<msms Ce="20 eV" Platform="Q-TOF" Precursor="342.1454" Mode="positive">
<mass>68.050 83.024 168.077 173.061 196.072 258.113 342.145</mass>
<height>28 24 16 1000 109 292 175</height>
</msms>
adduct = [M+H]+
formula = C18H19N3O4
smiles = o1nc(C)nc1C1CC(O)CN1C(=O)c1oc2c(C)cccc2c1C
